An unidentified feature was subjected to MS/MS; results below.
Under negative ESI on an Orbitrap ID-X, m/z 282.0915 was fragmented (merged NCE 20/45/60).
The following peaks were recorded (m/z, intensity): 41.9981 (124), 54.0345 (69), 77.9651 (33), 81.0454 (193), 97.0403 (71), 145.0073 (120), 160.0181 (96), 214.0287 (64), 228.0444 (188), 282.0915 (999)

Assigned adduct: [M-H]-. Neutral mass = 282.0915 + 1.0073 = 283.0988 Da.
There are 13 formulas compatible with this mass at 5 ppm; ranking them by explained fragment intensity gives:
C12H17N3O3S -1.0 ppm, 100%
C10H11F2N7O -1.9 ppm, 84%
C7H18ClN7OS +2.0 ppm, 84%
For C12H17N3O3S, m/z 145.0073 corresponds to C4H5N2O2S-; C10H11F2N7O offers no such fragment.
Formula C12H17N3O3S matches the most product ion signal (-1.0 ppm, 6 rings plus double bonds).
Observed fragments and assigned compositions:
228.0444 C8H10N3O3S-, loss of C4H6
214.0287 C7H8N3O3S-, loss of C5H8
160.0181 C4H6N3O2S-, loss of C8H10O
145.0073 C4H5N2O2S-, loss of C8H11NO
81.0454 C4H5N2-, loss of C8H11NO3S
54.0345 C3H4N-, loss of C9H12N2O3S
41.9981 CNO-, loss of C11H16N2O2S; cyanate
Structural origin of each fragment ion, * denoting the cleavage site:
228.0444 *C(C)C(*)C(=O)NS(=O)(=O)c1ccnn1C
214.0287 *CC(*)C(=O)NS(=O)(=O)c1ccnn1C
160.0181 *NS(=O)(=O)c1ccnn1C
145.0073 *S(=O)(=O)c1ccnn1C
Everything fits CC1CC=CCC1C(=O)NS(=O)(=O)c1ccnn1C, a C12H17N3O3S molecule.
Why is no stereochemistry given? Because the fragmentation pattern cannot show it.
